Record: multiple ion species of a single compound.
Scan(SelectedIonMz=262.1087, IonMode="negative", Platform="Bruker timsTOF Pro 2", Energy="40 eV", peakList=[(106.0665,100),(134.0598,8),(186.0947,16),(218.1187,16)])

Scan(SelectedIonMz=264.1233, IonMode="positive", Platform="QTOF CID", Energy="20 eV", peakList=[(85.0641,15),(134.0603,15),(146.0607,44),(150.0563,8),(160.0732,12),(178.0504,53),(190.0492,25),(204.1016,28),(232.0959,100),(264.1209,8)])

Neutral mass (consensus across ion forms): 263.1160 from 262.1087 as [M-H]-; 263.1160 from 264.1233 as [M+H]+
Identify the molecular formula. C14H17NO4
Assign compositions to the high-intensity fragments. from the [M+H]+ precursor, 232.0959 C13H14NO3+, 204.1016 C12H14NO2+, 190.0492 C10H8NO3+, 178.0504 C9H8NO3+, 146.0607 C9H8NO+
Compound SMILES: c1c(NC(=O)C(OC)C2CC2)ccc(C(=O)O)c1C
What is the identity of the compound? 4-(2-cyclopropyl-2-methoxyacetamido)-2-methylbenzoic acid
